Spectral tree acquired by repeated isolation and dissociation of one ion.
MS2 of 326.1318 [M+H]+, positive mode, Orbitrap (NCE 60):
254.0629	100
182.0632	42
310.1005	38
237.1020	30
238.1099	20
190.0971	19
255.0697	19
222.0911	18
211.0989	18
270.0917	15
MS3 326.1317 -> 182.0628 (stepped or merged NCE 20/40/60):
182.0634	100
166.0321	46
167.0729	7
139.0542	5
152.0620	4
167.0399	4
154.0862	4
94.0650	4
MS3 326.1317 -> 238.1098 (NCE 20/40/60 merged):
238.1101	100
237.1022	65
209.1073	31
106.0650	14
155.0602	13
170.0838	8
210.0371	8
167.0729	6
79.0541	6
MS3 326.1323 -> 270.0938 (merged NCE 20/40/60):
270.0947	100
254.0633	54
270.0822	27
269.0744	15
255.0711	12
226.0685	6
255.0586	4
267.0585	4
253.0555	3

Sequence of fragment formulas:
C18H20N3OS+ -(C2H4N2)-> C16H16NOS+
- State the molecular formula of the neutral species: C18H19N3OS
- Molecular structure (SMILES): CNc1nc(-c2ccccc2)c(-c2ncc(C)c(OC)c2C)s1
